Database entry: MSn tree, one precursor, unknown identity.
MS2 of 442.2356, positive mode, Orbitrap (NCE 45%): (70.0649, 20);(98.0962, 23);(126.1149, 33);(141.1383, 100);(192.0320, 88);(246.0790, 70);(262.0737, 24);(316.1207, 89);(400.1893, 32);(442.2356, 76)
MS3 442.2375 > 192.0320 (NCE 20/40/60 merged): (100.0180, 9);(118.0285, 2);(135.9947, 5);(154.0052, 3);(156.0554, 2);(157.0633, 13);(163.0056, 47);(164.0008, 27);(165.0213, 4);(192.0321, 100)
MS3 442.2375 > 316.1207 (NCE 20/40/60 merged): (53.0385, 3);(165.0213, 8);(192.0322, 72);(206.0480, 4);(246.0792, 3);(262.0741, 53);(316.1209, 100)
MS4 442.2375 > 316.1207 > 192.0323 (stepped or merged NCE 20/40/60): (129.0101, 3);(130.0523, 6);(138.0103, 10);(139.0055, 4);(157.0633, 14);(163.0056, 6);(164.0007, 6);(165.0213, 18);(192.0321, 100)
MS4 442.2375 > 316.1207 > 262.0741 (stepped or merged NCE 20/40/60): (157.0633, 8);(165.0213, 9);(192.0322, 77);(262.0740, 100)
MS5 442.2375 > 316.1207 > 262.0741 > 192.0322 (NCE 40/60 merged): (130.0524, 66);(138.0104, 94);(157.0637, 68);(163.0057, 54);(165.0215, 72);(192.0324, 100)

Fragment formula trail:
C24H33ClN5O+ -(C15H26N2O)-> C9H7ClN3+
C24H33ClN5O+ -(C7H14N2)-> C17H19ClN3O+ -(C8H12O)-> C9H7ClN3+
C24H33ClN5O+ -(C7H14N2)-> C17H19ClN3O+ -(C4H6)-> C13H13ClN3O+ -(C4H6O)-> C9H7ClN3+
{"adduct": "[M+H]+", "formula": "C24H32ClN5O", "name": "6-chloro-4-[4-({4-[4-(propan-2-yl)piperazin-1-yl]but-2-yn-1-yl}oxy)piperidin-1-yl]quinazoline", "smiles": "CC(C)N1CCN(CC#CCOC2CCN(c3ncnc4ccc(Cl)cc34)CC2)CC1"}
